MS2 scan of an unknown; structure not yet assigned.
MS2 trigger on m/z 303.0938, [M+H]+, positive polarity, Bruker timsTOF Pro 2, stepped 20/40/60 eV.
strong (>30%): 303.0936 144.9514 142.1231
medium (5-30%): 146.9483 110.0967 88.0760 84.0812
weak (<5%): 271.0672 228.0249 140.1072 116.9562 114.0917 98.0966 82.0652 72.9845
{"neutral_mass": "302.0856", "precursor_ion": "C13H20ClN2O2S+", "fragments": "144.9514 C5H2ClOS+; 142.1231 C8H16NO+; 110.0967 C7H12N+; 88.0760 C4H10NO+; 84.0812 C5H10N+", "diagnostic_ions": "84.0812 = tetrahydropyridinium (piperidine type)", "formula": "C13H19ClN2O2S", "rdbe": "5", "groups": "amide; methoxy; tertiary amine; piperidine; thiophene; aryl chloride", "smiles": "COCCN1CCC(NC(=O)c2ccc(Cl)s2)CC1"}
